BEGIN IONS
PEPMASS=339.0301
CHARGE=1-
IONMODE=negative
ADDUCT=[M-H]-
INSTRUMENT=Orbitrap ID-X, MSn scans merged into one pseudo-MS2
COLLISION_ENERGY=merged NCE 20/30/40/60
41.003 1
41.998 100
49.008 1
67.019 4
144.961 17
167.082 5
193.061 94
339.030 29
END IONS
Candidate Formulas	C15H14Cl2N2O3 (-2.3 ppm), C16H9ClN4O3 (+3.1 ppm), C14H11ClF2N4S (+3.7 ppm); 68 CHNOPSFCl formulas within 5 ppm
Formula	C15H14Cl2N2O3
Rdbe	9
Smiles	O=C(NCCCNC(=O)c1cc(Cl)ccc1Cl)c1ccco1
Name	N-{3-[(2,5-dichlorobenzoyl)amino]propyl}-2-furamide
